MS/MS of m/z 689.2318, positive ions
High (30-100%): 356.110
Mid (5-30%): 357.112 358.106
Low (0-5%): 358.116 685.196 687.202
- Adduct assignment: [2M+Na]+
- Computed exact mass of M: 333.1199
- Formula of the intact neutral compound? C18H20FNO2S
- Precursor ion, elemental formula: C36H40F2N2NaO4S2+
- Instrument: Bruker timsTOF Pro 2
- Collision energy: 20 eV
- Collision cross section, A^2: 241.5
